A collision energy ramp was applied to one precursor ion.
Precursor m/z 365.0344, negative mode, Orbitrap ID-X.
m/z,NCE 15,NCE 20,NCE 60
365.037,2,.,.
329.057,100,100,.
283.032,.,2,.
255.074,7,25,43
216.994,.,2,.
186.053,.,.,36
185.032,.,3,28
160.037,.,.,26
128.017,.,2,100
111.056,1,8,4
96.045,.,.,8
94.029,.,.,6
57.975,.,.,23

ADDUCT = [M+Cl]-
FORMULA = C14H13F3N2O2S
SMILES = Cc1nc(SCC(=O)Nc2cccc(C(F)(F)F)c2)oc1C
